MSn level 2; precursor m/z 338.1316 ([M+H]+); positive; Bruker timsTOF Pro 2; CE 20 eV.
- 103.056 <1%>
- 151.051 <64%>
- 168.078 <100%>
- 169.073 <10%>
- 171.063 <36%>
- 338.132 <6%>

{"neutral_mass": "337.1238", "candidate_formulas": "C17H21FNO3P (0.0 ppm), C16H17F2N3O3 (+1.6 ppm), C11H17F6N3O2 (+5.4 ppm), C17H24NO2PS (-6.6 ppm), C13H21F2N3O3S (-8.4 ppm); 60 CHNOPSFCl formulas within 10 ppm", "formula": "C16H17F2N3O3", "groups": "amide, benzene ring, imidazole", "name": "N-{1-[3-(difluoromethoxy)phenyl]ethyl}-5H,6H,8H-imidazo[2,1-c][1,4]oxazine-2-carboxamide", "smiles": "CC(NC(=O)c1cn2c(n1)COCC2)c1cccc(OC(F)F)c1"}
